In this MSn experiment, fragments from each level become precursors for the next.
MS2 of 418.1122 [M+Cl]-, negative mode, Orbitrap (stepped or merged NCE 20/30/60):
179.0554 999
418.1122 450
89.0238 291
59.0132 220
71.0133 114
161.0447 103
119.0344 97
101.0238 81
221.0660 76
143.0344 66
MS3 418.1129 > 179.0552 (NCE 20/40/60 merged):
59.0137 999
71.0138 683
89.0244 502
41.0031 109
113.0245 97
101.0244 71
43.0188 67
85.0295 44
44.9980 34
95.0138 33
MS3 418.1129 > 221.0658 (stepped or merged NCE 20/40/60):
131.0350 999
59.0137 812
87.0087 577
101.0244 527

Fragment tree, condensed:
C14H25ClNO11- -(C8H14ClNO5)-> C6H11O6-
C14H25ClNO11- -(C6H12ClNO4)-> C8H13O7-
FORMULA	C14H25NO11
CLASS	Organic oxygen compounds > Organooxygen compounds
NAME	N-acetyllactosamine
SMILES	CC(=O)NC1C(O)OC(CO)C(OC2OC(CO)C(O)C(O)C2O)C1O
